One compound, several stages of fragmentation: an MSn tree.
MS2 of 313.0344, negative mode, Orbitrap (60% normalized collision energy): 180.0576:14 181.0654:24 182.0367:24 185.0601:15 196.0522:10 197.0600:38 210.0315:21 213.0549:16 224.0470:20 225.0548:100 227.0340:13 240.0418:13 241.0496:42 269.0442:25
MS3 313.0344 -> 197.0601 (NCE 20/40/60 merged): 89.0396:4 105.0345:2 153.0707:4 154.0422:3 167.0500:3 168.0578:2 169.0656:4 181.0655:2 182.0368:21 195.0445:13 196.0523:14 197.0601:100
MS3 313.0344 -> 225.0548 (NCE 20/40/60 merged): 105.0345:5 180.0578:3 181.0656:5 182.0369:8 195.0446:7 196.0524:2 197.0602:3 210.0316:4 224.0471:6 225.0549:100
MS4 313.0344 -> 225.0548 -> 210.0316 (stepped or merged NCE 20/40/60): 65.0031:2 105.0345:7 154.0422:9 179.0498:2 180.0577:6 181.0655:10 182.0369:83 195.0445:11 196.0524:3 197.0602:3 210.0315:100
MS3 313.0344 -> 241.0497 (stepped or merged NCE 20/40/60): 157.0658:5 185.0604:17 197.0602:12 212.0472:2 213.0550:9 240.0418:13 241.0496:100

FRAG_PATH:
C16H9O7- -(C3O5)-> C13H9O2-
C16H9O7- -(C2O4)-> C14H9O3- -(CH3)-> C13H6O3-
C16H9O7- -(C2O3)-> C14H9O4-
Adduct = [M-H]-
Formula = C16H10O7
Class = Benzenoids > Anthracenes > Anthracenecarboxylic acids and derivatives
Np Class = Polyketides / Polycyclic aromatic polyketides
Name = Endocrocin
Smiles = Cc1cc2c(c(O)c1C(=O)O)C(=O)c1c(O)cc(O)cc1C2=O
